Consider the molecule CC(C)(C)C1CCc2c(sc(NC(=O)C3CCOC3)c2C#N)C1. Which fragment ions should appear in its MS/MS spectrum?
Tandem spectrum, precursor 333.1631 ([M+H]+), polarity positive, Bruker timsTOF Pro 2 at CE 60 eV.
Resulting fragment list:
91.055:30 137.017:33[C6H5N2S+] 151.033:100[C7H7N2S+] 163.033:51[C8H7N2S+] 177.050:62[C9H9N2S+] 201.049:50[C11H9N2S+] 227.064:31[C13H11N2S+] 235.127:59[C13H19N2S+]
